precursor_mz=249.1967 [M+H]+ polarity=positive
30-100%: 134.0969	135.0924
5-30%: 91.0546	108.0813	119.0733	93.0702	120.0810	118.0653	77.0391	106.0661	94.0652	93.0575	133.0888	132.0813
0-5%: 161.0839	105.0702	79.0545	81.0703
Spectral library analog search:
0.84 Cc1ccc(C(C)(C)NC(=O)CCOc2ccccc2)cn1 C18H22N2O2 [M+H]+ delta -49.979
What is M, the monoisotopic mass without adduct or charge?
248.1889
From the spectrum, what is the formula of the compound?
C15H24N2O
Note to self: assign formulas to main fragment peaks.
135.0924 C8H11N2+; 134.0969 C9H12N+; 119.0733 C8H9N+; 108.0813 C7H10N+; 91.0546 C7H7+
2D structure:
CC(C)CCC(=O)NCc1cccc(N(C)C)c1
Instrument:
Bruker timsTOF Pro 2
Energy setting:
40 eV
CCS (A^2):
168.2
